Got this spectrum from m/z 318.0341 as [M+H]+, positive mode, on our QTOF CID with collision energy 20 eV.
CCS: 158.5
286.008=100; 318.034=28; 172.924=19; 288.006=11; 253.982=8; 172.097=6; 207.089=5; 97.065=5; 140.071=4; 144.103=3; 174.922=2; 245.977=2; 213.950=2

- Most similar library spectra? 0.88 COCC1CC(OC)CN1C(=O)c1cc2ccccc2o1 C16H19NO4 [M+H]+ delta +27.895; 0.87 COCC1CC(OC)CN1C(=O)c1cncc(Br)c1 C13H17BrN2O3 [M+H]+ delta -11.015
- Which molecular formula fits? C12H16BrNO4
- Main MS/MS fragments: 286.008 C11H13BrNO3+; 253.982 C10H9BrNO2+; 172.924 C5H2BrO2+
- Which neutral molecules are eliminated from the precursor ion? CH4O (methanol) to 286.008
- Best-matching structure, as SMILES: COCC1CC(OC)CN1C(=O)c1occc1Br
